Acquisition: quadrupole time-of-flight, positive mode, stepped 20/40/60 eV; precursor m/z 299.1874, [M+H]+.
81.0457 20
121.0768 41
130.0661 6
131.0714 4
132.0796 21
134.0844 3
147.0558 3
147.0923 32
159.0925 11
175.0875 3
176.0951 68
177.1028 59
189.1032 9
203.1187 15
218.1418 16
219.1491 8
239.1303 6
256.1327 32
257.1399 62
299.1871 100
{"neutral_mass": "298.1794", "formula": "C17H22N4O", "fragments": "257.1399 C14H17N4O+, 177.1028 C10H13N2O+, 176.0951 C10H12N2O+", "smiles": "CC(C)n1nccc1CNc1ccc2c(c1)CCCC(=O)N2"}
